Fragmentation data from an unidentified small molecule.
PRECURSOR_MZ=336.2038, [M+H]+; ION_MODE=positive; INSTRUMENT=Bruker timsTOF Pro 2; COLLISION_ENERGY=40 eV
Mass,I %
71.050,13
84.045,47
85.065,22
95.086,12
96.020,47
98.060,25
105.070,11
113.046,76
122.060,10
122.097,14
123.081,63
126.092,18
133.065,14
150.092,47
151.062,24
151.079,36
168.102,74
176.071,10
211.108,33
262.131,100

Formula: C16H25N5O3
Smiles: C1(=O)CCC(NC(=O)c2ncn(C(C)(C)C)n2)C(C2CCCO2)N1
